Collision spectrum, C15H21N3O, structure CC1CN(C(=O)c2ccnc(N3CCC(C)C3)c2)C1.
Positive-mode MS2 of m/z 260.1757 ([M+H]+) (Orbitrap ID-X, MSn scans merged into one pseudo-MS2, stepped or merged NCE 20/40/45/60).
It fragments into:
79.0416 = 232, 106.0525 = 689, 119.0604 = 310, 162.0663 = 657, 162.1151 = 974, 204.1133 = 178, 218.1290 = 999, 260.1759 = 497
